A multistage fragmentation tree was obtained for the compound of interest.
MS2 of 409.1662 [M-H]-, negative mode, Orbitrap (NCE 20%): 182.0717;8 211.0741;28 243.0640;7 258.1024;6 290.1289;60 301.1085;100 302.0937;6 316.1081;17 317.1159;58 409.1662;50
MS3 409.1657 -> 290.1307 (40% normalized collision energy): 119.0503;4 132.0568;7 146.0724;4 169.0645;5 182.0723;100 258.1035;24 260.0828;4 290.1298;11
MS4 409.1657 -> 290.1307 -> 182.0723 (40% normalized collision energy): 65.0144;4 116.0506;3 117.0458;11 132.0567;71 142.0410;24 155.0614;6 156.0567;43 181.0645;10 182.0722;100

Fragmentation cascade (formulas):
C25H21N4O2- -(C7H5NO)-> C18H16N3O- -(C7H8O)-> C11H8N3-
Q: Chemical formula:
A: C25H22N4O2
Q: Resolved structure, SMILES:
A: COc1ccccc1C1C(C(=O)Nc2ccccc2)=C(C)Nc2nc3ccccc3n21
